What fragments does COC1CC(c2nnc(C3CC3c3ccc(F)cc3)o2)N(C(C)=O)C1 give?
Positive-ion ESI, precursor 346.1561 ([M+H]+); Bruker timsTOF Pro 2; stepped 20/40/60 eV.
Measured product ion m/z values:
Strong, > 30 %: m/z 68.0498 [C4H6N+] 100.0761 [C5H10NO+] 346.1573 [C18H21FN3O3+]
Medium, 5–30 %: m/z 142.0869 [C7H12NO2+] 205.0779 [C11H10FN2O+]
Weak, ≤ 5 %: m/z 133.0449 [C9H6F+] 160.0562 304.1455 [C16H19FN3O2+]
